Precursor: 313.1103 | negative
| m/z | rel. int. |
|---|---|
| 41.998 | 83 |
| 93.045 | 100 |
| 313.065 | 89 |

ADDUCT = [M-H]-
CANDIDATE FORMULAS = C16H15FN4O2 (-1.0 ppm), C10H23ClN4O3S (-1.2 ppm), C19H14N4O (+2.6 ppm); 26 CHNOPSFCl formulas within 5 ppm
FORMULA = C16H15FN4O2
FRAGMENTS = 41.998 CNO-
INSTRUMENT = Orbitrap ID-X
COLLISION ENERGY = 20% (normalized)
